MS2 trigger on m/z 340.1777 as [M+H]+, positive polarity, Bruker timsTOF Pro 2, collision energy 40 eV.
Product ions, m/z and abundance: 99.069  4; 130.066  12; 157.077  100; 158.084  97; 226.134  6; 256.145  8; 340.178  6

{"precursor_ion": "C18H22N5O2+", "formula": "C18H21N5O2", "groups": "tertiary amine; benzene ring; morpholine; imidazole", "smiles": "c1(C)noc(C2C(C)OCCN2Cc2ccc(-n3ccnc3)cc2)n1"}
